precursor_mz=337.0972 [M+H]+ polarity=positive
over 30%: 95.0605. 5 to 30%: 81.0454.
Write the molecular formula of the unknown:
C14H16N4O4S
Key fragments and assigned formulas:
95.0605 C5H7N2+, 81.0454 C4H5N2+
Anyone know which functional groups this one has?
sulfonamide; benzene ring; imidazole
Best-matching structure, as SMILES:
CN(C)S(=O)(=O)c1ccc2c(c1)oc(=O)n2Cc1nccn1C
Instrument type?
Bruker timsTOF Pro 2
Collision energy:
60 eV
CCS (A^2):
181.5
